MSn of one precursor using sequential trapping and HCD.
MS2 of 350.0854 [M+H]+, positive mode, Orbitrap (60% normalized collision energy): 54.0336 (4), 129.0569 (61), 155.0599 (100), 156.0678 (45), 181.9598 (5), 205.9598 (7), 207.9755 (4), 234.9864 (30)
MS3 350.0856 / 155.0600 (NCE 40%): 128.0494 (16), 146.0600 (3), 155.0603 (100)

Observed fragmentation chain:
C16H21BrN3O+, minus C6H14BrNO gives C10H7N2+
FORMULA	C16H20BrN3O
SMILES	OC1CN(Cc2cnn(-c3ccc(Br)cc3)c2)CC1CC
